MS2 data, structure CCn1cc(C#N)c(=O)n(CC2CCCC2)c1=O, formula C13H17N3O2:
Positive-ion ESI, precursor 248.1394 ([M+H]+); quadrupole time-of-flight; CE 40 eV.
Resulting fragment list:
68.0137 <41%> 83.0865 <4%> 95.0244 <94%> 111.0204 <2%> 138.0306 <100%> 139.0273 <2%> 166.0614 <23%>
CCS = 158.6
